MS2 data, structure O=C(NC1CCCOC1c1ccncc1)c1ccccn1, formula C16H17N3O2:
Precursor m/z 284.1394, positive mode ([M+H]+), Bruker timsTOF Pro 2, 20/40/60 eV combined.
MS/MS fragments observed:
+++, over 30% | 134.061 [C8H8NO+], 162.093 [C10H12NO+]
++, 5 to 30% | 106.066 [C7H8N+]
+, up to 5% | 80.051 [C5H6N+], 284.140 [C16H18N3O2+]
CCS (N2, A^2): 166.5
